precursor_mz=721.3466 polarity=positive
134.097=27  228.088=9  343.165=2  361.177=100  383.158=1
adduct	[2M+H]+
neutral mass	360.1685
formula	C19H24N2O5
smiles	Cc1cccc(N2CC(C(=O)N3CCOC(CC(=O)O)C3)CC2=O)c1C
instrument	Bruker timsTOF Pro 2
collision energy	20/40/60 eV combined
ccs	264.0
